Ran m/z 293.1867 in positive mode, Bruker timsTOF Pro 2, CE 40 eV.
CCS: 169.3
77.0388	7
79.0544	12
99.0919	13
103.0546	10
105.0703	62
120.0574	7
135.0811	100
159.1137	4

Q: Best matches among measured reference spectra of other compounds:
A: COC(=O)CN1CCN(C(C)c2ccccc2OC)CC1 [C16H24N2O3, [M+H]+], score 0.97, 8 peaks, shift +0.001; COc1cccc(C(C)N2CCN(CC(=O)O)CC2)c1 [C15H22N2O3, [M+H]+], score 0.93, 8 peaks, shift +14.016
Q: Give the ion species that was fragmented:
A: [M+H]+
Q: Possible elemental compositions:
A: C9H24N8OS (+0.2 ppm), C16H24N2O3 (+2.5 ppm), C15H29ClO3 (-3.8 ppm), C10H25N6O2P (+6.0 ppm); 14 CHNOPSFCl formulas within 10 ppm
Q: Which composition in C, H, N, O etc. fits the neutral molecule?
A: C16H24N2O3
Q: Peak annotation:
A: 159.1137 C7H15N2O2+; 135.0811 C9H11O+; 120.0574 C8H8O+; 105.0703 C8H9+; 103.0546 C8H7+; 99.0919 C5H11N2+; 79.0544 C6H7+; 77.0388 C6H5+
Q: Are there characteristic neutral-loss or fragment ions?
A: 77.0388 = phenyl
Q: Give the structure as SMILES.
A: COc1ccccc1C(C)N1CCN(CCC(=O)O)CC1
Q: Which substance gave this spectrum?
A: 3-{4-[1-(2-methoxyphenyl)ethyl]piperazin-1-yl}propanoic acid
